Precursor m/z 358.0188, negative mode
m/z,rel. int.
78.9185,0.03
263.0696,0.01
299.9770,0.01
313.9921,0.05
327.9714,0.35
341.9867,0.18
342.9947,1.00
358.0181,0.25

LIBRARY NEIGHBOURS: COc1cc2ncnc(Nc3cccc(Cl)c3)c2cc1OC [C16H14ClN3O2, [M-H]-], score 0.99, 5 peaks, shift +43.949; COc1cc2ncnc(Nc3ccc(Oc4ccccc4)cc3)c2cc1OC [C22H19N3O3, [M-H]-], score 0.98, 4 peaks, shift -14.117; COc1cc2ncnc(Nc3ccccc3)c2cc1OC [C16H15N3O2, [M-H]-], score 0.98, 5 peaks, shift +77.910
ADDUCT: [M-H]-
NEUTRAL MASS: 359.0269
FORMULA: C16H14BrN3O2
NEUTRAL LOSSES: CH3 (a methyl radical) to 342.9947
DIAGNOSTIC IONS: 78.9185 = bromide
SMILES: c1(Nc2cccc(Br)c2)ncnc2cc(OC)c(OC)cc12
INSTRUMENT: Orbitrap ID-X
COLLISION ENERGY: NCE 30
